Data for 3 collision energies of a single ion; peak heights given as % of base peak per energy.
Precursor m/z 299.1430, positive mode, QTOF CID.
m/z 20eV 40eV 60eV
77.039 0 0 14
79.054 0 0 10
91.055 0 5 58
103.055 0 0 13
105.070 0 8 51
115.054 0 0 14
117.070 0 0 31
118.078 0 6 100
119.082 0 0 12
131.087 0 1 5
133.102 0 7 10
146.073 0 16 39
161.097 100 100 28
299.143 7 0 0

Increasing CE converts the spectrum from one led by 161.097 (C11H13O+) to one led by 118.078 (C9H10+).
Ion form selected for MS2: [M+H]+
Note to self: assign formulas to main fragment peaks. 161.097 C11H13O+; 146.073 C10H10O+; 118.078 C9H10+; 117.070 C9H9+; 115.054 C9H7+; 79.054 C6H7+; 77.039 C6H5+
Molecular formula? C14H22N2O3S
Connectivity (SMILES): CC(C)(C)c1ccc(C(=O)NCCNS(C)(=O)=O)cc1
